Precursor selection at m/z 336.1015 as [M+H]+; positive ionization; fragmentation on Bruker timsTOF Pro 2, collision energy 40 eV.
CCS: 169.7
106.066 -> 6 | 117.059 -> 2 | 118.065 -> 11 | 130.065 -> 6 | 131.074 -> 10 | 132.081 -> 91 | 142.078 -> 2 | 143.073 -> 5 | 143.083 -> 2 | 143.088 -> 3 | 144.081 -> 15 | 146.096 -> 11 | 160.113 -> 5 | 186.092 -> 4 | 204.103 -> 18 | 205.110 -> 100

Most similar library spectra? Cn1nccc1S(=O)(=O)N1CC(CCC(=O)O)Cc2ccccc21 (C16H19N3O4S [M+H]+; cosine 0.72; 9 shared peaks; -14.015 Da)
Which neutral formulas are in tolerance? C15H17N3O4S (+0.7 ppm), C12H21ClF3NO2S (+2.6 ppm), C11H17N3O9 (-6.7 ppm), C13H20ClFN3O2P (-7.0 ppm), C12H19Cl2N5O2 (+7.9 ppm); 75 CHNOPSFCl formulas within 10 ppm
What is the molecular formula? C15H17N3O4S
Detected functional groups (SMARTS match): carboxylic acid; aniline nitrogen; sulfonamide; benzene ring; imidazole
Proposed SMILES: S(=O)(=O)(c1c[nH]cn1)N1CC(CCC(=O)O)Cc2ccccc21
